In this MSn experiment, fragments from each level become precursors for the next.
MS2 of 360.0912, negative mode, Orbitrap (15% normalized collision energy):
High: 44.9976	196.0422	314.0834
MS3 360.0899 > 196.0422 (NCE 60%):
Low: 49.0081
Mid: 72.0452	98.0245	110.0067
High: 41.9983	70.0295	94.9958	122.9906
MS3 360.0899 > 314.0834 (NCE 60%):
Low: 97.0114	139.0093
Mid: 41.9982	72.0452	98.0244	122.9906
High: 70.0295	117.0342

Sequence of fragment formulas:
C18H18NO5S- -(CH2O2)-> C17H16NO3S-
Adduct: [M+HCOO]-
Formula: C17H17NO3S
Smiles: CC(O)(CNC(=O)Cc1ccsc1)c1cc2ccccc2o1
